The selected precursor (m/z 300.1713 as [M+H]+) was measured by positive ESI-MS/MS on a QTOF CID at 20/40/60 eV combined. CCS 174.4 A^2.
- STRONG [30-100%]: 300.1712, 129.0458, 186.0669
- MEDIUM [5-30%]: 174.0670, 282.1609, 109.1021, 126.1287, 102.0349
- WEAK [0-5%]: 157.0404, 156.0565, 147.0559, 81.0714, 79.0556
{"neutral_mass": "299.1634", "precursor_ion": "C17H22N3O2+", "fragments": "282.1609 C17H20N3O+; 186.0669 C10H8N3O+; 174.0670 C9H8N3O+; 129.0458 C8H5N2+; 109.1021 C8H13+", "neutral_losses": "H2O (water) to 282.1609", "formula": "C17H21N3O2", "rdbe": "9", "groups": "amide, pyridine", "smiles": "CC1(C)CC(CNC(=O)c2ccc3cccnc3n2)CCO1"}
